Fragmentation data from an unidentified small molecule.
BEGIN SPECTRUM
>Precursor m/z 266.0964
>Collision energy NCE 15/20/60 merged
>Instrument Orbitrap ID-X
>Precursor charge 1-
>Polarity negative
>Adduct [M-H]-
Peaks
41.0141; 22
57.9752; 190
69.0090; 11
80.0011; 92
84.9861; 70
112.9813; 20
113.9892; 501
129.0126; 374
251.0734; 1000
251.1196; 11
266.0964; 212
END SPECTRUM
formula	C12H17N3O2S
smiles	COc1cnc(NC(=O)NCC2CC=CCC2)s1
